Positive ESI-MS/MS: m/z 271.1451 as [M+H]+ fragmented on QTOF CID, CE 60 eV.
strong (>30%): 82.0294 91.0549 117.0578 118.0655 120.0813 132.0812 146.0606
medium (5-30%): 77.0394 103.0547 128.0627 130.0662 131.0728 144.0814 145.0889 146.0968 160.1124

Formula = C16H18N2O2
Diagnostic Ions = 91.0549 = benzyl/tropylium; 77.0394 = phenyl
Smiles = c1(C)cccc2c1N(C(=O)Cc1ccon1)CCCC2
